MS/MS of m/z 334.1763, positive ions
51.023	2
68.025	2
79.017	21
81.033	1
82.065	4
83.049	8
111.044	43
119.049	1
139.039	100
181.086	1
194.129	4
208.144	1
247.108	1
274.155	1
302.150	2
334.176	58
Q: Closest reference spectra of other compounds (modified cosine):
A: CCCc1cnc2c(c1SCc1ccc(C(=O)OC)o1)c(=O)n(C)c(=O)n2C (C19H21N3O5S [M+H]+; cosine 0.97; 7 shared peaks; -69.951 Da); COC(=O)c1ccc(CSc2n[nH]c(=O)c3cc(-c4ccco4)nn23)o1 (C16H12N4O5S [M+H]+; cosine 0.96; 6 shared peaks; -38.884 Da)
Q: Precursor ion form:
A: [M+H]+
Q: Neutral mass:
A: 333.1689
Q: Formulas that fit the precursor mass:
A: C17H23N3O4 (+0.5 ppm), C15H25F2N3OS (+1.2 ppm), C13H27F3NO3P (+2.9 ppm); 18 CHNOPSFCl formulas within 5 ppm
Q: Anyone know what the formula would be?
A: C17H23N3O4
Q: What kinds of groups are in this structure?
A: ester; methoxy; tertiary amine; piperidine; furan
Q: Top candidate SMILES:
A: COC(=O)c1ccc(CN2CCC(c3nnc(C(C)C)o3)CC2)o1
Q: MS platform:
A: Orbitrap ID-X
Q: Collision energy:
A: NCE 20/30/60 merged
